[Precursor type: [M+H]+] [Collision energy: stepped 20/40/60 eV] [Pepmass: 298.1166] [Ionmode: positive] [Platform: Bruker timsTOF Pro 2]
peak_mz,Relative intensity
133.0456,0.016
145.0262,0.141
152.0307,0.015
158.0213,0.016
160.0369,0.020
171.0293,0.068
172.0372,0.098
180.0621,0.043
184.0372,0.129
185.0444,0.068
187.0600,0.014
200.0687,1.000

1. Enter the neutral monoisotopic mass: 297.1089
2. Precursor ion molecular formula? C14H15F3N3O+
3. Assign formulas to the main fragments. 200.0687 C10H9F3N+; 184.0372 C9H5F3N+; 145.0262 C7H4F3+
4. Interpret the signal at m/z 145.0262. C7H4F3+
5. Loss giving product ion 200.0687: C4H6N2O
6. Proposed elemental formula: C14H14F3N3O
7. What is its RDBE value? 8
8. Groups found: aniline nitrogen, benzene ring, aryl fluoride
9. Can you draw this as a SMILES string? CCc1nnc(CN2CCCc3c(F)c(F)cc(F)c32)o1
10. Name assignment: 1-[(5-ethyl-1,3,4-oxadiazol-2-yl)methyl]-5,6,8-trifluoro-1,2,3,4-tetrahydroquinoline
